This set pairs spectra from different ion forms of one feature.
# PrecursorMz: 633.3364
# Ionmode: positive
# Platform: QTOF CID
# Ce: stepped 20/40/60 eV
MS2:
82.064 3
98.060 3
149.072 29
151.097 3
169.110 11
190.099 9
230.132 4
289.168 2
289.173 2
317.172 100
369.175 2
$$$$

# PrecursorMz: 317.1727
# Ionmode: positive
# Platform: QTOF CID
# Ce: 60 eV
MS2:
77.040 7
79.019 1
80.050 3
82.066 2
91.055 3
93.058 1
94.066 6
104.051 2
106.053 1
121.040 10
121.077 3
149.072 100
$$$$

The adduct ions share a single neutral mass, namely 316.1646 from 633.3364 as [2M+H]+; 316.1654 from 317.1727 as [M+H]+.
formula	C15H20N6O2
fragments	from the [M+H]+ precursor, 149.072 C8H9N2O+; 121.040 C6H5N2O+; 80.050 C5H6N+
smiles	O=C(c1[nH]nc2c1CCCC2)N1CCC(O)(Cn2ccnn2)C1
